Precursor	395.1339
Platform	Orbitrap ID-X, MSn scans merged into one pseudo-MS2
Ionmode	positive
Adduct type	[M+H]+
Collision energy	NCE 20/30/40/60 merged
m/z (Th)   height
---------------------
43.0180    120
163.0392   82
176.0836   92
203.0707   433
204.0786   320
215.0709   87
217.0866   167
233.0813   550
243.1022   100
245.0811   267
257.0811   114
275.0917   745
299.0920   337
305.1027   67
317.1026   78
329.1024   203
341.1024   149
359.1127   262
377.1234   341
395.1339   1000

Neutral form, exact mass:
394.1264
Determine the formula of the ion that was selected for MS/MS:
C19H23O9+
Formula:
C19H22O9
Unsaturation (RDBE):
9
Identify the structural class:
Carbohydrates and carbohydrate conjugates
Name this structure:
Aloeresin B
Inferred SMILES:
CC(=O)Cc1cc(=O)c2c(C)cc(O)c(C3OC(CO)C(O)C(O)C3O)c2o1
source_family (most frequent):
Asphodelaceae
